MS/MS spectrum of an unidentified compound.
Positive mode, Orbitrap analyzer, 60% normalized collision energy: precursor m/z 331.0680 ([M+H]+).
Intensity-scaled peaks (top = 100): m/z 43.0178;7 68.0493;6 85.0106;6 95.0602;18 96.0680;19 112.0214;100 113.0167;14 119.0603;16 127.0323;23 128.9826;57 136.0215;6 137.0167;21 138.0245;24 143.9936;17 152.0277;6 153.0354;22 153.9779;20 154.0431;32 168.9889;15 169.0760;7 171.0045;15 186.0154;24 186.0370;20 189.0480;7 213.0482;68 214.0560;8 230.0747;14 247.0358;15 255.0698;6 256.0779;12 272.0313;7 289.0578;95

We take [M+H]+, so the intact neutral weighs 331.0680 - 1.0073 = 330.0607 Da.
For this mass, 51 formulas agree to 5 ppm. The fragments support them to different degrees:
C15H14N4OS2 -0.5 ppm, 100%
C9H13F3N4O4S -0.7 ppm, 87%
C10H17F2N2O4PS -2.3 ppm, 85%
C12H12F2N4O3S +2.7 ppm, 81%
C10H14F4N4S2 +3.4 ppm, 85%
C15H14N4OS2 is favoured by the fragmentation data (-0.5 ppm; RDBE 11).
Can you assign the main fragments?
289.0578 C13H13N4S2+, loss of ketene (C2H2O)
272.0313 C13H10N3S2+, loss of C2H5NO
138.0245 C6H6N2S+, loss of C9H9N2OS
137.0167 C6H5N2S+, loss of C9H10N2OS
127.0323 C5H7N2S+, loss of C10H8N2OS
113.0167 C4H5N2S+, loss of C11H10N2OS
43.0178 C2H3O+, loss of C13H12N4S2
Everything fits CC(=O)Nc1nc(C)c(-c2csc(Nc3ccccc3)n2)s1, a C15H14N4OS2 molecule.
